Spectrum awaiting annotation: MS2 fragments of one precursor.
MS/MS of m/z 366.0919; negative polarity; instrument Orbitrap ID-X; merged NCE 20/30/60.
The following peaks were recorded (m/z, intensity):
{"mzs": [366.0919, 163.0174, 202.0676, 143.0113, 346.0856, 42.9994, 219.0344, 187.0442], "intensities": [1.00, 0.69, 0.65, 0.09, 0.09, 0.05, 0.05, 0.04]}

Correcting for [M-H]-, the parent compound comes out at 366.0919 + 1.0073 = 367.0992 Da.
The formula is C17H14BF4NO3 (-3.0 ppm, RDBE 10).
Which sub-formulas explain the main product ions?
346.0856 C17H12BF3NO3-, loss of hydrogen fluoride (FH)
143.0113 C7H2F3-, loss of C10H11BFNO3
42.9994 BO2-, loss of C17H13F4NO
Identity: Acoziborole, C17H14BF4NO3, structure CC1(C)OB(O)c2cc(NC(=O)c3ccc(F)cc3C(F)(F)F)ccc21.
What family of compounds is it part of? Benzenoids > Benzene and substituted derivatives > Trifluoromethylbenzenes
